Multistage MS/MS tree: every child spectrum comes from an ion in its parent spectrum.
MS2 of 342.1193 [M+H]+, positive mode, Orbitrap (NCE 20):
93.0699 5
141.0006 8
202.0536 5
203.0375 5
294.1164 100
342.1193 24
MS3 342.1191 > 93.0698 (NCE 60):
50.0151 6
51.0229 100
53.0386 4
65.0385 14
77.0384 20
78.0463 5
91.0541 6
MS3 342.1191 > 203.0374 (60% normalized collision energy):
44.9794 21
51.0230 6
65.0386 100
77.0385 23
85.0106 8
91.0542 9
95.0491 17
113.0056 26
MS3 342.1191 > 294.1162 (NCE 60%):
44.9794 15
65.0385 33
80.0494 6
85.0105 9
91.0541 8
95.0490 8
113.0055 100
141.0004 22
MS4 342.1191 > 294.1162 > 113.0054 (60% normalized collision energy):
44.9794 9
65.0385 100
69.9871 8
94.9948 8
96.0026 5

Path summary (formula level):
C16H24NO3S2+ -(C9H15NO3S2)-> C7H9+
C16H24NO3S2+ -(CH4S)-> C15H20NO3S+ -(C10H15NO2)-> C5H5OS+
{"formula": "C16H23NO3S2", "smiles": "CCOc1ccccc1S(=O)(=O)N1C2CCC1CC(SC)C2"}
